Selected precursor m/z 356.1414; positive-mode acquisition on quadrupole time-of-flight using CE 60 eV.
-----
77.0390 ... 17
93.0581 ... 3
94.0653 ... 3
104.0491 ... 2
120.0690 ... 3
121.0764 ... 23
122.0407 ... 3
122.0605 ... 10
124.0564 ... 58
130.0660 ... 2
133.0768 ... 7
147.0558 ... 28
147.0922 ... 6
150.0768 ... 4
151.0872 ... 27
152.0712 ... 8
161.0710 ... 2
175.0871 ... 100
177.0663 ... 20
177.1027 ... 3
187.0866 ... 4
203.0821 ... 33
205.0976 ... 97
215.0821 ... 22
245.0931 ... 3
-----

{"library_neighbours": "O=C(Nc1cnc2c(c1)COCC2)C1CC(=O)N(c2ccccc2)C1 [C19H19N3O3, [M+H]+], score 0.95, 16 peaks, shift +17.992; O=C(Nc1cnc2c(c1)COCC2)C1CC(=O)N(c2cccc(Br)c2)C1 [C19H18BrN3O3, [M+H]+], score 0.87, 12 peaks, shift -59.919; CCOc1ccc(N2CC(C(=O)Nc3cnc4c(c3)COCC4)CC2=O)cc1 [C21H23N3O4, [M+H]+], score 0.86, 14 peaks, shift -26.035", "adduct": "[M+H]+", "formula": "C19H18FN3O3", "fragments": "205.0976 C11H13N2O2+; 175.0871 C10H11N2O+; 124.0564 C7H7FN+", "diagnostic_ions": "77.0390 = phenyl", "groups": "amide, lactam, benzene ring, pyridine, aryl fluoride", "name": "1-(2-fluorophenyl)-5-oxo-N-{5H,7H,8H-pyrano[4,3-b]pyridin-3-yl}pyrrolidine-3-carboxamide", "smiles": "C1OCCc2ncc(NC(=O)C3CC(=O)N(c4ccccc4F)C3)cc21"}
